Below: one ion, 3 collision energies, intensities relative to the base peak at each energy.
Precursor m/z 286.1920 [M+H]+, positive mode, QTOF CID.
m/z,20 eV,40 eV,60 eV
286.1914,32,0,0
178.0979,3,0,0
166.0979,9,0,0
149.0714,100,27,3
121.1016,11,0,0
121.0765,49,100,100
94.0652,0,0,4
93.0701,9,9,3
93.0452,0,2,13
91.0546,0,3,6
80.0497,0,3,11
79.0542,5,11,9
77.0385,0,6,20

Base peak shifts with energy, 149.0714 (C8H9N2O+) first, then 121.0765 (C7H9N2+) at the top of the ramp.
MS2 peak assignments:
149.0714 C8H9N2O+, 121.1016 C9H13+, 121.0765 C7H9N2+, 93.0452 C5H5N2+, 80.0497 C5H6N+, 79.0542 C6H7+, 77.0385 C6H5+
Which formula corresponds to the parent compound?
C17H23N3O
Structure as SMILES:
Cc1nccc(CCC(=O)N2CC3(CCC3)C2C2CC2)n1
